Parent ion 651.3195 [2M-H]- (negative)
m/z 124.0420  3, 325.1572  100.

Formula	C19H22N2O3
Precursor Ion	C38H43N4O6-
Smiles	Cc1cc(O)cc(=O)n1CCC(=O)NC1c2ccccc2CC1C
Instrument	Bruker timsTOF Pro 2
Collision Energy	20 eV
Ccs	243.4
